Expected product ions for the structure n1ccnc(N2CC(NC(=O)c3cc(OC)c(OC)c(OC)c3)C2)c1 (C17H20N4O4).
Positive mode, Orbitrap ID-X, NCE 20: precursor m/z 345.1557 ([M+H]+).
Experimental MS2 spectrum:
strong (>30%): 345.1548 134.0711 195.0650
medium (5-30%): 152.0816
weak (<5%): 108.0555
